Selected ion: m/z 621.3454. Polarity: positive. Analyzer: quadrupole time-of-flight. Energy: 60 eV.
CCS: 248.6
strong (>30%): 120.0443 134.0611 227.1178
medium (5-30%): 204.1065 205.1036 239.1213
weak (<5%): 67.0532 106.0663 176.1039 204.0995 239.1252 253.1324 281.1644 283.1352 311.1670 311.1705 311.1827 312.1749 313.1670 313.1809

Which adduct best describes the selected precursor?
[2M+H]+
Top-ranked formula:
C19H22N2O2
Annotated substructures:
amide; aniline nitrogen; benzene ring
Structure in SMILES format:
CN(C(=O)c1cccc(NC2CCOCC2)c1)c1ccccc1
